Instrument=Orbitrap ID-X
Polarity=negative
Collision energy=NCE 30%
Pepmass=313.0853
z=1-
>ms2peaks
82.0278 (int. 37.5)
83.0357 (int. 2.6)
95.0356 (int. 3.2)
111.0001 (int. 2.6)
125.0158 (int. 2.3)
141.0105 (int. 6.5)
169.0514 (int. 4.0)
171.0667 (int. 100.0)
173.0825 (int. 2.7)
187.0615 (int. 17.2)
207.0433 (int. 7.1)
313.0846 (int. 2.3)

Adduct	[M-H]-
Neutral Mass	314.0934
Formula	C16H15ClN4O
Fragments	187.0615 C9H7N4O-, 171.0667 C9H7N4-, 82.0278 C2H2N4-
Smiles	Clc1cccc(COc2ccccc2CNc2ncn[nH]2)c1
